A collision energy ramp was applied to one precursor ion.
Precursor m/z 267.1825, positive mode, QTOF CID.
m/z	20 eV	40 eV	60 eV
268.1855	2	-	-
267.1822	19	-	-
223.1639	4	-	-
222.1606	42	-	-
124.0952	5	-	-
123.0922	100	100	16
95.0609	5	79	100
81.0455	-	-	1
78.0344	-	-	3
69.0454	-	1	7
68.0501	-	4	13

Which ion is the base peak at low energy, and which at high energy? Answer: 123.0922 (C7H11N2+) and 95.0609 (C5H7N2+), respectively.
What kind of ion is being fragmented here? [M+H]+
Which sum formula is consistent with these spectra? C13H22N4O2
Report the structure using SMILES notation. CCn1cc(CCN2CCOC(C)C2C(N)=O)cn1
